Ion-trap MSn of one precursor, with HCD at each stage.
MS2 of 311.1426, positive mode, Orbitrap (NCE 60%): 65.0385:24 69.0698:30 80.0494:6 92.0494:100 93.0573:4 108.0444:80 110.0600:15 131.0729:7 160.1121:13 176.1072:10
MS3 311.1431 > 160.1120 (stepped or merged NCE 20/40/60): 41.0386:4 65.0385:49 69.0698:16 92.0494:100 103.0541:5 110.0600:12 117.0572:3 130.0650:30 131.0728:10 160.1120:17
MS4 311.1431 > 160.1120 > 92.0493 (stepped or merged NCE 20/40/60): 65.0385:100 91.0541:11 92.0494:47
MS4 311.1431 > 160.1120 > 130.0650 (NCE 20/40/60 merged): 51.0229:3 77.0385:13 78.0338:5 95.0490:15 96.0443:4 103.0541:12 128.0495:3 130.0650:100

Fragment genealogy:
C15H23N2O3S+ -(C4H9NO3S)-> C11H14N+ -(C5H8)-> C6H6N+
C15H23N2O3S+ -(C4H9NO3S)-> C11H14N+ -(C2H6)-> C9H8N+
{"adduct": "[M+H]+", "formula": "C15H22N2O3S", "smiles": "O=S(=O)(c1ccc(NC2CCCC2)cc1)N1CCOCC1"}
